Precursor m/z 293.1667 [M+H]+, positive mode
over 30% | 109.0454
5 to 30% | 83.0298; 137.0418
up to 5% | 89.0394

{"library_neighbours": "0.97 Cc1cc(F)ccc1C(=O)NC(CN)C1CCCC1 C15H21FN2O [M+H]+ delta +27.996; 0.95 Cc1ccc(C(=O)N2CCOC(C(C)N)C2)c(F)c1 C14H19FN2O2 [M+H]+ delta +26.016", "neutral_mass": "292.1587", "formula": "C16H21FN2O2", "fragments": "109.0454 C7H6F+", "diagnostic_ions": "109.0454 = fluorobenzyl", "smiles": "Cc1ccc(C(=O)N2CCCC(CC(N)=O)CC2)cc1F", "instrument": "Bruker timsTOF Pro 2", "collision_energy": "60 eV", "ccs": "167.3"}
